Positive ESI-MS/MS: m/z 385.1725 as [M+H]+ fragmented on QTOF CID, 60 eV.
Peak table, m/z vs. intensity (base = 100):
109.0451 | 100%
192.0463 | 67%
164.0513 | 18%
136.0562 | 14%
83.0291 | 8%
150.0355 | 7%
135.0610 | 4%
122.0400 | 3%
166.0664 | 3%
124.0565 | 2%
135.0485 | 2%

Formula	C22H22F2N2O2
Smiles	O=C1CCc2cc(C(=O)NCC3(c4ccc(F)cc4)CCCC3)c(F)cc2N1
